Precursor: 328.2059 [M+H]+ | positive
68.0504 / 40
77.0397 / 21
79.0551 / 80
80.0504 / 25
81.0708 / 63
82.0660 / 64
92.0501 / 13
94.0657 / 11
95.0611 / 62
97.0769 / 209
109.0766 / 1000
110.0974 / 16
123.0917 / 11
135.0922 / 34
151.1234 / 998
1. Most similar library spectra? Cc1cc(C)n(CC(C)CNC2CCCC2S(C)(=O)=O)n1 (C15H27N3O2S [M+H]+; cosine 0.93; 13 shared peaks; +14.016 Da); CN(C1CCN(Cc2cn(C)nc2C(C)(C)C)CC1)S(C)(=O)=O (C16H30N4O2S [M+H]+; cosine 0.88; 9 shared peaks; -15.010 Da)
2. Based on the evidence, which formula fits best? C16H29N3O2S
3. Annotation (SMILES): Cc1cc(C)n(CC(C)CNC2CCCCC2S(C)(=O)=O)n1
4. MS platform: Bruker timsTOF Pro 2
5. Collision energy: 60 eV
6. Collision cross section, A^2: 173.6
